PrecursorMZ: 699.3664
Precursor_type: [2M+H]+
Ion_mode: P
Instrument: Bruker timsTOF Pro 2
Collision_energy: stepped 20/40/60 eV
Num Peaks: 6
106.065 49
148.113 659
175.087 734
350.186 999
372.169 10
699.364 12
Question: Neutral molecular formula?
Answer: C21H23N3O2
Question: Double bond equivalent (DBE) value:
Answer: 12
Question: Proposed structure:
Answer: CC1CCc2ccccc2N1C(=O)CNc1ccc2c(c1)C(=O)NCC2
